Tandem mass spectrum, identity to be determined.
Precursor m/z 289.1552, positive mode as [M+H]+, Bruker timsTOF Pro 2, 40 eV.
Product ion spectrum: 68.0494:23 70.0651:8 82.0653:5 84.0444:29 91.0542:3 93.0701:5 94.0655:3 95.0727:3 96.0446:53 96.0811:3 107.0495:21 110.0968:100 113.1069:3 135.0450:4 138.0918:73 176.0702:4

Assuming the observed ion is [M+H]+, M is 289.1552 - 1.0073 = 288.1479 Da.
Of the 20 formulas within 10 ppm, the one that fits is C16H20N2O3 (+1.8 ppm, RDBE 8).
Fragment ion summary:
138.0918 C8H12NO+, loss of C8H9NO2
110.0968 C7H12N+, loss of C9H9NO3
96.0446 C5H6NO+, loss of C11H15NO2
84.0444 C4H6NO+, loss of C12H15NO2
68.0494 C4H6N+, loss of C12H15NO3
Result: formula C16H20N2O3, SMILES C1C(C)C1N1CC(NC(=O)Cc2ccccc2O)CC1=O
